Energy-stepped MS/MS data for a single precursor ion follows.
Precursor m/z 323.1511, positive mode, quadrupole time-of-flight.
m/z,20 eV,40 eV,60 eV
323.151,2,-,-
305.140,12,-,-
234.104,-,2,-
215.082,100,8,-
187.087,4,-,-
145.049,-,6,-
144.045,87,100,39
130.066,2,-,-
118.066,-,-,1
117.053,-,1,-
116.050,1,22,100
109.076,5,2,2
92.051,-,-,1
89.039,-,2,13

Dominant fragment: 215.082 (C12H11N2O2+) at low energy, 116.050 (C8H6N+) at high energy.
Which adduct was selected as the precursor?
[M+H]+
Which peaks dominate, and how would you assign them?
305.140 C18H17N4O+, 215.082 C12H11N2O2+, 144.045 C9H6NO+, 116.050 C8H6N+
Which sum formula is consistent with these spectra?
C18H18N4O2
Structure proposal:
C(C(=O)Nc1cccc(C)n1)N(C)C(=O)c1ccc2cc[nH]c2c1
